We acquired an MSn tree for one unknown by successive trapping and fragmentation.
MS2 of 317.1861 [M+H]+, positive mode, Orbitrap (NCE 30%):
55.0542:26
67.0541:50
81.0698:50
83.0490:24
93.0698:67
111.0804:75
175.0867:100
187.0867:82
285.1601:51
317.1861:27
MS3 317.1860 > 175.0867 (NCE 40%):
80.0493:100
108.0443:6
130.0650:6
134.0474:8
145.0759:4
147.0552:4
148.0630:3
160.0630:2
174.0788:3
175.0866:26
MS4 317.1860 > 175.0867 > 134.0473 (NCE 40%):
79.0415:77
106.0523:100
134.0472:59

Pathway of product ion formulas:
C18H25N2O3+ -(C8H14O2)-> C10H11N2O+ -(C3H5)-> C7H6N2O+
{"formula": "C18H24N2O3", "smiles": "COCC(Nc1ccc2nc(C3CC3)oc2c1)C1CCOCC1"}
